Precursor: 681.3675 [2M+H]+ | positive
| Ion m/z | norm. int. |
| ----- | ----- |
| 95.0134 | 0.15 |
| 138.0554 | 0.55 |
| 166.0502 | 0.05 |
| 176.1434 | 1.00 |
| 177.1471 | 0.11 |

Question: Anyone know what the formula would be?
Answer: C20H24N2O3
Question: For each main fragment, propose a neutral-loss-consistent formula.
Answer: 176.1434 C12H18N+, 166.0502 C8H8NO3+, 138.0554 C7H8NO2+, 95.0134 C5H3O2+
Question: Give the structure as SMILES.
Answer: CC(NC(=O)c1ccoc1)C(=O)N1CC(C(C)(C)C)c2ccccc21
Question: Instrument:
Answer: Bruker timsTOF Pro 2
Question: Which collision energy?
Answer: 60 eV
Question: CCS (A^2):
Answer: 248.9
